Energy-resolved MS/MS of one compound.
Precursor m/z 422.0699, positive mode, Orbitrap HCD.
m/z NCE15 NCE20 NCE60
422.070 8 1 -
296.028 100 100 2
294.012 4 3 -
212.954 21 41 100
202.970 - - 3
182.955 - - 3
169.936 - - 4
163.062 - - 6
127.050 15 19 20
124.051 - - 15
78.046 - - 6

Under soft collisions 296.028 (C13H15BrNO2+) leads; under hard collisions 212.954 (C8H6BrO2+) leads.
{"adduct": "[M+H]+", "fragments": "296.028 C13H15BrNO2+; 212.954 C8H6BrO2+; 127.050 C5H7N2O2+", "formula": "C18H20BrN3O4", "smiles": "COc1cnc(OC2CCN(C(=O)c3cc(OC)ccc3Br)CC2)nc1"}
